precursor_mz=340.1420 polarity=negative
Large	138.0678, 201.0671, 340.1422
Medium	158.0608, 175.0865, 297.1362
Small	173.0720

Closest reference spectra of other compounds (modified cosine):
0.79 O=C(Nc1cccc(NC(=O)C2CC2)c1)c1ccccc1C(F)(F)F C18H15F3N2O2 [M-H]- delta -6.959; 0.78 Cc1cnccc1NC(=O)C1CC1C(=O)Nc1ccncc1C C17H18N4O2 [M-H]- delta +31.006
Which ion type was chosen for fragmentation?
[M-H]-
Q: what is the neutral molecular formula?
C17H19N5O3
Annotated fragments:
297.1362 C16H17N4O2-, 201.0671 C11H9N2O2-, 175.0865 C10H11N2O-, 158.0608 C10H8NO-, 138.0678 C6H8N3O-
Structure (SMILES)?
c1(C(N)=O)cccc2c1CCN(C(=O)Nc1cc(COC)ncn1)C2
Instrument:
Bruker timsTOF Pro 2
Which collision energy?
20 eV
CCS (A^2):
186.4
